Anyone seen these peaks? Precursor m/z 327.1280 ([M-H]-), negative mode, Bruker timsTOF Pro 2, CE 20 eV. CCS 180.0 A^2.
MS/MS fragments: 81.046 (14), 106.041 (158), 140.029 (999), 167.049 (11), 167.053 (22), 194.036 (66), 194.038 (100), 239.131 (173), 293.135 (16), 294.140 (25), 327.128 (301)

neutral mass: 328.1358
formula: C17H20N4OS
fragments: 194.038 C8H8N3OS-, 140.029 C5H6N3S-, 106.041 C5H4N3-
rdbe: 10
smiles: c1cccc2c1CN(C(=O)C(C)Sc1nc(C)cc(N)n1)CC2
name: 2-[(4-amino-6-methylpyrimidin-2-yl)sulfanyl]-1-(1,2,3,4-tetrahydroisoquinolin-2-yl)propan-1-one
